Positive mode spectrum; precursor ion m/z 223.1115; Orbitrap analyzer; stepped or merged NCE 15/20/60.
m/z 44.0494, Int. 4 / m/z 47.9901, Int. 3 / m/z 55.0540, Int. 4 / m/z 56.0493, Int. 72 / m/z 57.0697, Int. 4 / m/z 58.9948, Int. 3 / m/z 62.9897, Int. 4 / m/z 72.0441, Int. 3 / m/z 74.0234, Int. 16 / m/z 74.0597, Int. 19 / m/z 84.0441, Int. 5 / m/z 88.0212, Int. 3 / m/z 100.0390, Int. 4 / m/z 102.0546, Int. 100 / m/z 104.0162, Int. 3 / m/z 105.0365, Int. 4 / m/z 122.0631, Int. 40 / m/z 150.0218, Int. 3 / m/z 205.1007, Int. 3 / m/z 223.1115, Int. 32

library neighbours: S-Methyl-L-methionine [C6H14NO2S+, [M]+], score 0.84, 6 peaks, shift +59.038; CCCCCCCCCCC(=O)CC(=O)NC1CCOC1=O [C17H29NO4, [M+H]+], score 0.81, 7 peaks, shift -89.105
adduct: [M+H]+
candidate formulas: C8H18N2O3S (+1.8 ppm), C8H16ClFN4 (-2.4 ppm), C11H14F4 (+4.8 ppm); 5 CHNOPSFCl formulas within 5 ppm
formula: C8H18N2O3S
fragments: 122.0631 C4H12NOS+, 102.0546 C4H8NO2+, 74.0597 C3H8NO+, 74.0234 C2H4NO2+, 56.0493 C3H6N+
diagnostic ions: 57.0697 = butyl cation
rdbe: 1
smiles: CCCCS(=N)(=O)CCC(N)C(=O)O
name: l-buthionine sulfoximine
